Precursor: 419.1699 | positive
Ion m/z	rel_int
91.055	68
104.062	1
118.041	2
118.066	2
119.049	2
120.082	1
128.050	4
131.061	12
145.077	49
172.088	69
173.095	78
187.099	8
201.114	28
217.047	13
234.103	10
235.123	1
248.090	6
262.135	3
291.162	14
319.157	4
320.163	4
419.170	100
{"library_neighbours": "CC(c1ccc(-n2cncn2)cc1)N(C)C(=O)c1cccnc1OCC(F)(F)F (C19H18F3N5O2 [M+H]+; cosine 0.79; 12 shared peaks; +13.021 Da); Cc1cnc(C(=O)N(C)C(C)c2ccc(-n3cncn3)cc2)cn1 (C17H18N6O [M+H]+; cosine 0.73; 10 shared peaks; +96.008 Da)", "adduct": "[M+H]+", "formula": "C21H21F3N4O2", "precursor_ion": "C21H22F3N4O2+", "fragments": "248.090 C11H13F3NO2+, 217.047 C10H8F3O2+, 128.050 C9H6N+, 91.055 C7H7+", "diagnostic_ions": "91.055 = benzyl/tropylium", "smiles": "c1(C(=O)N(C)C(C)c2ccc(-n3cncn3)cc2)ccc(COCC(F)(F)F)cc1", "instrument": "Bruker timsTOF Pro 2", "collision_energy": "40 eV", "ccs": "188.4"}
